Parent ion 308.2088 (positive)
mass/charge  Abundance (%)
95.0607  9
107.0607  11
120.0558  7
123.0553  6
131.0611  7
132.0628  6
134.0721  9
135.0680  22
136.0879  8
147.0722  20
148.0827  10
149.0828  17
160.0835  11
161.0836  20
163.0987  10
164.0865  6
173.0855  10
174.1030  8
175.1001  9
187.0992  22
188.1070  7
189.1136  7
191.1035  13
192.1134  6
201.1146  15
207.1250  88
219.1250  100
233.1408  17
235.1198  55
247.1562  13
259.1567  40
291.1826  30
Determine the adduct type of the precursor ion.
[M+H]+
Uncharged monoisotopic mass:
307.2008
Empirical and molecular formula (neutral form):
C15H25N5O2
Note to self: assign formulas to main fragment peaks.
291.1826 C15H23N4O2+; 259.1567 C14H19N4O+; 235.1198 C11H15N4O2+; 219.1250 C11H15N4O+; 207.1250 C10H15N4O+; 187.0992 C10H11N4+; 161.0836 C8H9N4+; 135.0680 C6H7N4+
How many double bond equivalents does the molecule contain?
6
Structure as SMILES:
C1(OC)CC(CN)N(c2cc(N3CCCOCC3)ncn2)C1
Annotated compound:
1-[(2S,4S)-4-methoxy-1-[6-(1,4-oxazepan-4-yl)pyrimidin-4-yl]pyrrolidin-2-yl]methanamine
MS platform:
Bruker timsTOF Pro 2
Energy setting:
60 eV
Collision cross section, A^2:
175.9
